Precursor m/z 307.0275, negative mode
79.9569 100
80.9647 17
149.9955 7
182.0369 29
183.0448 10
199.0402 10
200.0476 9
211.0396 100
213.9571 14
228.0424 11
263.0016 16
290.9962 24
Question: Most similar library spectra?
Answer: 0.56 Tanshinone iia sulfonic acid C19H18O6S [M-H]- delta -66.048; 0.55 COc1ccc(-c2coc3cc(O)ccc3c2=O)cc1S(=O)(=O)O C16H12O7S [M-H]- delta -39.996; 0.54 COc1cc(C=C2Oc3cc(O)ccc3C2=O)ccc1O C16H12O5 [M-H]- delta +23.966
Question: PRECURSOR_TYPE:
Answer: [M-H]-
Question: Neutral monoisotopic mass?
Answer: 308.0355
Question: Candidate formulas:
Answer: C14H12O6S (-2.2 ppm), C12H12ClF3N2S (-4.6 ppm), C13H10FN2O4P (-4.7 ppm); 41 CHNOPSFCl formulas within 5 ppm
Question: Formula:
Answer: C14H12O6S
Question: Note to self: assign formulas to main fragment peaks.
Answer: 211.0396 C13H7O3-; 182.0369 C12H6O2-; 79.9569 O3S-
Question: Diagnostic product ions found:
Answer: 79.9569 = SO3 radical anion
Question: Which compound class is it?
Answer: Benzophenones
Question: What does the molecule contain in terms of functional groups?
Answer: ketone; phenol; methoxy; sulfonic acid; benzene ring
Question: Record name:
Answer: Sulisobenzone
Question: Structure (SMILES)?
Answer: COc1cc(O)c(C(=O)c2ccccc2)cc1S(=O)(=O)O
Question: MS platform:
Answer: Orbitrap ID-X
Question: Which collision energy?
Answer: NCE 60
